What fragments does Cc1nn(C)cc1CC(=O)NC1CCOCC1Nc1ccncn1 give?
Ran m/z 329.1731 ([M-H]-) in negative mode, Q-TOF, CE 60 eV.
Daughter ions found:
strong	93.047 [C5H5N2-], 94.041 [C4H4N3-], 120.057 [C6H6N3-]
medium	94.045, 132.053, 146.072 [C8H8N3-], 163.096, 193.107
Collision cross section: 180.1
